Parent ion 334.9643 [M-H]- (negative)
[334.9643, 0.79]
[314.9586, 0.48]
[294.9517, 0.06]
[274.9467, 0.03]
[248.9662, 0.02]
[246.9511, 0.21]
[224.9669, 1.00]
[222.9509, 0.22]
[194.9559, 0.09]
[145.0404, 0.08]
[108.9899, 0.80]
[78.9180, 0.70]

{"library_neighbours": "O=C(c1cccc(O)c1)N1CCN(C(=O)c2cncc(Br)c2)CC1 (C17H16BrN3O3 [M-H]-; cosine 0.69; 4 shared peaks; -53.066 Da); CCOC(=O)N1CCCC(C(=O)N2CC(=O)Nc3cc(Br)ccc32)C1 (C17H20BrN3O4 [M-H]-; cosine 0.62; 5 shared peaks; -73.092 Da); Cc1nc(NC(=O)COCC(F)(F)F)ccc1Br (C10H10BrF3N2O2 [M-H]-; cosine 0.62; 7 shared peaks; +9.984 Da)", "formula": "C11H8BrF3N2O2", "precursor_ion": "C11H7BrF3N2O2-", "neutral_losses": "FH (hydrogen fluoride) to 314.9586", "smiles": "O=C1CN(C(=O)CC(F)(F)F)c2cc(Br)ccc2N1", "name": "6-bromo-4-(3,3,3-trifluoropropanoyl)-1,2,3,4-tetrahydroquinoxalin-2-one", "instrument": "Bruker timsTOF Pro 2", "collision_energy": "20/40/60 eV combined", "ccs": "157.8"}
